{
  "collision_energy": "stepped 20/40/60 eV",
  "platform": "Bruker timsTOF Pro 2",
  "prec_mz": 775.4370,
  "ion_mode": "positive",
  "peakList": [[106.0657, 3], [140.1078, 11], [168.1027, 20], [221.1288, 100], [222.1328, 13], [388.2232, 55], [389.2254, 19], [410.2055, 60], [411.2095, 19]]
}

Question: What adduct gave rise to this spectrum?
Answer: [2M+H]+
Question: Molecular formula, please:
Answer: C21H29N3O4
Question: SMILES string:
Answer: CC(NC(=O)C1CCCC1)C(=O)Nc1ccc(CC(=O)N2CCOCC2)cc1
Question: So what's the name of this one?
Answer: 2-(cyclopentylformamido)-N-{4-[2-(morpholin-4-yl)-2-oxoethyl]phenyl}propanamide
